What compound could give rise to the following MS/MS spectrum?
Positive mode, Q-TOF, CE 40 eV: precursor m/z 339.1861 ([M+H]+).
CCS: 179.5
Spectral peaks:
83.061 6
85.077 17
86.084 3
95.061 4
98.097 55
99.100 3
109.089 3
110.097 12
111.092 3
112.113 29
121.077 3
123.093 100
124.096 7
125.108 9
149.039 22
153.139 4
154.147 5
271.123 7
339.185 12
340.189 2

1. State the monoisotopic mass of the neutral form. 338.1776
2. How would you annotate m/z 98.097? C6H12N+
3. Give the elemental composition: C16H26N4O2S
4. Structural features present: tertiary amine, sulfonamide, piperazine, pyrazole
5. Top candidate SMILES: Cn1nc2c(c1S(=O)(=O)N1CCN(C3CCCC3)CC1)CCC2
